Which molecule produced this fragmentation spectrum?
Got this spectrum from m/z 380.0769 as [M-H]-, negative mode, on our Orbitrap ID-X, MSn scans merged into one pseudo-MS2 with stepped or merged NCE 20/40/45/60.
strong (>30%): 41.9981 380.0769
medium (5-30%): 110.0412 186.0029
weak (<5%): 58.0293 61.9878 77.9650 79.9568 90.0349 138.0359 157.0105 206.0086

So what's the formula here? C18H17F2NO4S. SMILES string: c12ccccc1C(CC(=O)NS(=O)(=O)Cc1cccc(F)c1F)OCC2.
